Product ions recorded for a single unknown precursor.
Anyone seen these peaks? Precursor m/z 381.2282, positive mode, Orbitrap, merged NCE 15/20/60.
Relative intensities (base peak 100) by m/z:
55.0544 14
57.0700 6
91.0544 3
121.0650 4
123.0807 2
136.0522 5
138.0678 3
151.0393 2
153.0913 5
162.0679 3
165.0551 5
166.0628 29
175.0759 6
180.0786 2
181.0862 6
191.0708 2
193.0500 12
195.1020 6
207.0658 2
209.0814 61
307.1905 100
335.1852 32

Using [M+H]+, the arithmetic 381.2282 - 1.0073 gives 380.2209 Da for M.
Formula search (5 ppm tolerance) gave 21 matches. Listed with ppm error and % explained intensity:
C21H32O6 +2.7 ppm, 90%
C19H34F2O3S +3.3 ppm, 78%
C19H29FN4O3 -3.8 ppm, 65%
Preferred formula C21H32O6 -- +2.7 ppm, RDBE 6, strongest fragment support.
Explaining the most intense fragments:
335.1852 C19H27O5+, loss of ethanol (C2H6O)
307.1905 C18H27O4+, loss of C3H6O2
209.0814 C11H13O4+, loss of C10H20O2
195.1020 C11H15O3+, loss of C10H18O3
193.0500 C10H9O4+, loss of C11H24O2
175.0759 C11H11O2+, loss of C10H22O4
166.0628 C9H10O3+, loss of C12H23O3
57.0700 C4H9+, loss of C17H24O6; butyl cation
55.0544 C4H7+, loss of C17H26O6
The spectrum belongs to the C21H32O6 compound CCCCCCCC(=O)c1cc(OC)c(OC)c(OC)c1CC(=O)OCC.
What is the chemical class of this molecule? Carbonyl compounds
